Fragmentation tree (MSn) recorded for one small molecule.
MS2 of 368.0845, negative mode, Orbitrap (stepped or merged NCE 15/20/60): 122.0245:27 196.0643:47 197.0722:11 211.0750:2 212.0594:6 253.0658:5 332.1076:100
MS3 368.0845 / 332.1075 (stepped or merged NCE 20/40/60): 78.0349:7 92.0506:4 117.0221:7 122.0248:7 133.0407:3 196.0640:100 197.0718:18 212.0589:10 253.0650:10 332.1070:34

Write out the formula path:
C16H19ClN3O3S-, minus ClH gives C16H18N3O3S-
{"adduct": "[M+Cl]-", "formula": "C16H19N3O3S", "smiles": "CC(C)(C)NS(=O)(=O)c1ccc(NC(=O)c2ccncc2)cc1", "name": "N-[4-(tert-butylsulfamoyl)phenyl]pyridine-4-carboxamide"}
